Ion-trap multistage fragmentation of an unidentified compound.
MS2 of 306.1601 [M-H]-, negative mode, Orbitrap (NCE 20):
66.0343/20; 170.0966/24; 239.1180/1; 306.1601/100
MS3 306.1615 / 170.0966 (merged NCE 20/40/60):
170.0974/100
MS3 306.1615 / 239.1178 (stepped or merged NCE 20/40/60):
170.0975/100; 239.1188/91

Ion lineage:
C19H20N3O-, minus C7H8N2O gives C12H12N-
C19H20N3O-, minus C4H5N gives C15H15N2O-
Q: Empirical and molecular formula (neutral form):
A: C19H21N3O
Q: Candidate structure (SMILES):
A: CC(C)c1cc(C(=O)NCCn2cccc2)c2ccccc2n1
